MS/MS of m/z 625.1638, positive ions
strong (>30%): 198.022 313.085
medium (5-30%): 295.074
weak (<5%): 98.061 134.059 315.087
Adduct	[2M+H]+
Neutral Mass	312.0780
Formula	C13H16N2O5S
Fragments	313.085 C13H17N2O5S+, 198.022 C8H8NO3S+, 98.061 C5H8NO+
Name	1-[4-(methylsulfamoyl)benzoyl]pyrrolidine-3-carboxylic acid
Smiles	CNS(=O)(=O)c1ccc(C(=O)N2CCC(C(=O)O)C2)cc1
Instrument	Bruker timsTOF Pro 2
Collision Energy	40 eV
Ccs	229.0
